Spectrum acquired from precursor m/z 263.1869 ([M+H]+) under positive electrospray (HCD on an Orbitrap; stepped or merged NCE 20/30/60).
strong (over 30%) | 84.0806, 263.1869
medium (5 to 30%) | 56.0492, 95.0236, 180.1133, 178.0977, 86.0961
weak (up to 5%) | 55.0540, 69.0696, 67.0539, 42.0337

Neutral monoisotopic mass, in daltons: 262.1794. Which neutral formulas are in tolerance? C14H22N4O (+1.0 ppm), C14H30S2 (+2.8 ppm), C11H23FN4O2 (-3.4 ppm). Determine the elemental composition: C14H22N4O. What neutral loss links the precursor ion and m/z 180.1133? C5H9N. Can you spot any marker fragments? 84.0806 = tetrahydropyridinium (piperidine type). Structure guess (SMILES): CC1(CNC(=O)c2cnn(C3CCCNC3)c2)CC1.
